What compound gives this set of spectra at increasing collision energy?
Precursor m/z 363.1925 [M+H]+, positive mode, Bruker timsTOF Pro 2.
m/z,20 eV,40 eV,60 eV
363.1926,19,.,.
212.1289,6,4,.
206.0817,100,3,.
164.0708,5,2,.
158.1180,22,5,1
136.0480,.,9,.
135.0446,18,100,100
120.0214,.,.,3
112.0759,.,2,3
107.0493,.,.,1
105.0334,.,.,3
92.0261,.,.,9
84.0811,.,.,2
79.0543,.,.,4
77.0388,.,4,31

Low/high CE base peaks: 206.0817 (C11H12NO3+) / 135.0446 (C8H7O2+).
1. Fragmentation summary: 206.0817 C11H12NO3+, 158.1180 C8H16NO2+, 135.0446 C8H7O2+, 77.0388 C6H5+
2. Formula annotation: C19H26N2O5
3. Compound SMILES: CCOC(=O)C1CCN(C(=O)CCNC(=O)c2ccccc2OC)CC1
4. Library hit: ethyl 1-{3-[(2-methoxyphenyl)formamido]propanoyl}piperidine-4-carboxylate
